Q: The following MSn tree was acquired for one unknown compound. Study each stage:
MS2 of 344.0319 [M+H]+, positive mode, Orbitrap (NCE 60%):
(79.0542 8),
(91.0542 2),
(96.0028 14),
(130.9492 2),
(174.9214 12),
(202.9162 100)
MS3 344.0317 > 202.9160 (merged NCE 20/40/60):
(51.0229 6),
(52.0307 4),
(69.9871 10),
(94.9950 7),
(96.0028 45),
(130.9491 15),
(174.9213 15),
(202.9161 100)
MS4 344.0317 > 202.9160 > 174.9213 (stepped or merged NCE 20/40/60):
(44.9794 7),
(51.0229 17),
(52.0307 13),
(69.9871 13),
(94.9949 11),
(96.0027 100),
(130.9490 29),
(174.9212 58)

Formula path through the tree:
C14H19BrNO2S+ -(C8H15NO)-> C6H4BrOS+ -(CO)-> C5H4BrS+
From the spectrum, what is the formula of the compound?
C14H18BrNO2S
Structure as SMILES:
Cc1cc(C(=O)N2CCC3(CO)CCCC23)c(Br)s1
